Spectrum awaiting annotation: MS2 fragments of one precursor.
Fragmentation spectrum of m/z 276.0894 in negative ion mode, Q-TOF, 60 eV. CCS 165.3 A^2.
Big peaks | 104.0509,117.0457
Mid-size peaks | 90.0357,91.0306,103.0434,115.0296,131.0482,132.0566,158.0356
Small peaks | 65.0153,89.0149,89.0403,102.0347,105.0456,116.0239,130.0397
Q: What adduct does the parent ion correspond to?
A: [M-H]-
Q: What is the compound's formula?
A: C15H11N5O
Q: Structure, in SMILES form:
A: O=C(Nc1ccc2c[nH]nc2c1)c1cnn2ccccc12
Q: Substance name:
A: N-(2H-indazol-6-yl)pyrazolo[1,5-a]pyridine-3-carboxamide
